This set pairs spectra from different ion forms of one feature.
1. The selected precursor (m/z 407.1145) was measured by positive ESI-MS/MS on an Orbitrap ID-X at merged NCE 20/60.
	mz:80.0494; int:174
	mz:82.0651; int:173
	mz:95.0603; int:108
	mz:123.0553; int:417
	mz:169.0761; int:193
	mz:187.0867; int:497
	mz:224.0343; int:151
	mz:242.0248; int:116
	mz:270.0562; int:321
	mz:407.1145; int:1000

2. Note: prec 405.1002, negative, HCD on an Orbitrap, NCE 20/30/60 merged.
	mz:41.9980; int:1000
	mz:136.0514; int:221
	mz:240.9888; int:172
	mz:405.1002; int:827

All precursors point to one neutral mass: 406.1072 from 407.1145 as [M+H]+, 406.1075 from 405.1002 as [M-H]-.
formula: C19H17F3N4OS
fragments: from the [M-H]- precursor, 136.0514 C6H6N3O-; 41.9980 CNO-
smiles: NC(=O)c1cnccc1N1CCC(c2nc3cc(C(F)(F)F)ccc3s2)CC1
